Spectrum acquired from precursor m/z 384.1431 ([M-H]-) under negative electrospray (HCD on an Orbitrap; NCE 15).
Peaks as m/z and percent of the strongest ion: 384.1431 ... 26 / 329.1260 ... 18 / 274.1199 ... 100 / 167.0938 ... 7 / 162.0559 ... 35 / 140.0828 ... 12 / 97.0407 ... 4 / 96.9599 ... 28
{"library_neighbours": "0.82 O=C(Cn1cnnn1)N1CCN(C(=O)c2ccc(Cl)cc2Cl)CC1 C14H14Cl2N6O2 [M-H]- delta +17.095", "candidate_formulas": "C17H19N7O4 (+1.4 ppm), C14H25F6NO2S (-1.7 ppm), C12H28ClN7OS2 (+4.8 ppm); 47 CHNOPSFCl formulas within 5 ppm", "formula": "C17H19N7O4", "smiles": "Cc1oc(-c2ccco2)nc1CC(=O)N1CCN(C(=O)Cn2cnnn2)CC1"}
